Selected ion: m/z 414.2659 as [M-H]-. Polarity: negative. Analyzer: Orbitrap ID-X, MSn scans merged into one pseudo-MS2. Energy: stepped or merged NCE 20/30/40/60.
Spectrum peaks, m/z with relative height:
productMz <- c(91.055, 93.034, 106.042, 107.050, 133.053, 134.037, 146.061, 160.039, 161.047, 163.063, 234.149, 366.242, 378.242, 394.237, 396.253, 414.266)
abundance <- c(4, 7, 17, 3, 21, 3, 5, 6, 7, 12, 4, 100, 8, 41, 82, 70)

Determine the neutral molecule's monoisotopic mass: 415.2723. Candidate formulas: C20H40F3NO2S (0.0 ppm), C22H38FNO5 (-0.5 ppm), C25H37NO4 (+2.2 ppm), C23H34FN5O (-3.8 ppm); 17 CHNOPSFCl formulas within 5 ppm. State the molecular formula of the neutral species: C25H37NO4. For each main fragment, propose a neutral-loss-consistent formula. 396.253 C25H34NO3-, 366.242 C24H32NO2-, 163.063 C9H9NO2-, 133.053 C8H7NO-, 106.042 C7H6O-. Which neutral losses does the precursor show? H2O (water) to 396.253. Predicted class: Benzene and substituted derivatives / Benzyl alcohols. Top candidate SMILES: OCc1cc(C(O)CNCCCCCCOCCCCc2ccccc2)ccc1O. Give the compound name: salmeterol.
